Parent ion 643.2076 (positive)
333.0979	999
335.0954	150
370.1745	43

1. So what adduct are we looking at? [2M+Na]+
2. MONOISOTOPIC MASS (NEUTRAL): 310.1084
3. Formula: C15H19ClN2O3
4. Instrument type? Bruker timsTOF Pro 2
5. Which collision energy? 40 eV
6. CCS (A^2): 242.5
